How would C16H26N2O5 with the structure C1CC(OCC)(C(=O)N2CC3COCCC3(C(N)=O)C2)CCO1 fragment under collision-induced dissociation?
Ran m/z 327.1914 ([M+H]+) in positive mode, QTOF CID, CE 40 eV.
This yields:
{"ms2": [[101.060, 35, "C5H9O2+"], [126.091, 14, "C7H12NO+"], [129.091, 17, "C7H13O2+"], [164.107, 16, "C10H14NO+"], [183.113, 14, "C9H15N2O2+"], [206.118, 17, "C12H16NO2+"], [207.123, 12], [251.139, 100, "C13H19N2O3+"]]}
Collision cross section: 171.3
